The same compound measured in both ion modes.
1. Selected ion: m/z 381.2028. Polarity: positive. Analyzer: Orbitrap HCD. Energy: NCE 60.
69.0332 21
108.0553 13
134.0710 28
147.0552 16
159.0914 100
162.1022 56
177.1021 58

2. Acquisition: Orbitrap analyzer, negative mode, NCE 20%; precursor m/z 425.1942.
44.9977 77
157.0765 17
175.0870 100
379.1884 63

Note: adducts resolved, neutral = 380.1955 from 381.2028 as [M+H]+; 380.1960 from 425.1942 as [M+HCOO]-.
Elemental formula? C20H24N6O2
What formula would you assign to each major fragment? from the [M+H]+ precursor, 177.1021 C10H13N2O+; 162.1022 C9H12N3+; 159.0914 C10H11N2+; 134.0710 C7H8N3+; 69.0332 C4H5O+
Structure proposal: O=C(Nc1ccccc1N1CCCC1=O)NC1CCCN(c2ncccn2)C1
